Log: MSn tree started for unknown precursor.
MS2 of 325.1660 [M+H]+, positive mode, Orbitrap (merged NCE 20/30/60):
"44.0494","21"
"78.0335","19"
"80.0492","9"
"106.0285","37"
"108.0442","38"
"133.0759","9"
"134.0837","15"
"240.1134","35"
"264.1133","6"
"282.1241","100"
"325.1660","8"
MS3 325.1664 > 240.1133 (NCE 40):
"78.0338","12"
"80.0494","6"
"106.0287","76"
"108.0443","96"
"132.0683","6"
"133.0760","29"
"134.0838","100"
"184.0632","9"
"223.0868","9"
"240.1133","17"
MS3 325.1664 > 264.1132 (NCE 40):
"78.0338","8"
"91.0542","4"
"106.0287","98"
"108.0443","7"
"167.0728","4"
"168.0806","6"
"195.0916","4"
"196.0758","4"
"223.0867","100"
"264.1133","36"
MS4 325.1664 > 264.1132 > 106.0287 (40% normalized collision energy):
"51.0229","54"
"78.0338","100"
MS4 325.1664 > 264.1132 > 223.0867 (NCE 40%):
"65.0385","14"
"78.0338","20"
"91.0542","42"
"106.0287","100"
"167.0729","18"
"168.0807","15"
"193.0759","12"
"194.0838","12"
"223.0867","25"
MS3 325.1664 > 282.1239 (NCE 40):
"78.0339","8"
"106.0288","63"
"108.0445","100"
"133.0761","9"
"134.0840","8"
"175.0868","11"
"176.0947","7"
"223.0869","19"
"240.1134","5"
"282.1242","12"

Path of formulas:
C18H21N4O2+ -(C4H7NO)-> C14H14N3O+
C18H21N4O2+ -(C2H7NO)-> C16H14N3O+ -(C10H10N2)-> C6H4NO+
C18H21N4O2+ -(C2H7NO)-> C16H14N3O+ -(C2H3N)-> C14H11N2O+
C18H21N4O2+ -(C2H5N)-> C16H16N3O2+
Elemental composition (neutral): C18H20N4O2
Deduced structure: CC(N)CC(=O)Nc1ccc2c(c1)CCN2C(=O)c1cccnc1
